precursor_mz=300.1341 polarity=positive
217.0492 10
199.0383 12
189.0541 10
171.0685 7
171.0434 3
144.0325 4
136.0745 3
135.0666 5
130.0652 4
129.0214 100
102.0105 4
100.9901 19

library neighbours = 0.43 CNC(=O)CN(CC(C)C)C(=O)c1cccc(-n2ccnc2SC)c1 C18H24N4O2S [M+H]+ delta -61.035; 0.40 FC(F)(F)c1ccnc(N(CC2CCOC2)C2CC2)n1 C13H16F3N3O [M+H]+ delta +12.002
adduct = [M+H]+
formula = C11H18ClN7O
rdbe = 6
class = Diazines / Pyrazines
smiles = CCN(c1nc(N)c(C(=O)N=C(N)N)nc1Cl)C(C)C
name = EIPA
instrument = Orbitrap ID-X
collision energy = NCE 60
